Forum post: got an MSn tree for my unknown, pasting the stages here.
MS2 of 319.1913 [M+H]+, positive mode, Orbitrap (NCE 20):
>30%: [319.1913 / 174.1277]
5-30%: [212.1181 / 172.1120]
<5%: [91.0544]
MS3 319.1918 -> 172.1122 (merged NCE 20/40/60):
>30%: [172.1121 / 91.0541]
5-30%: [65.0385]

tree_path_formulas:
C20H23N4+ -(C8H9N3)-> C12H14N+
FORMULA	C20H22N4
SMILES	n1cnc(NC2CCN(Cc3ccccc3)CC2)c2ccccc12
NAME	N-(1-benzylpiperidin-4-yl)quinazolin-4-amine
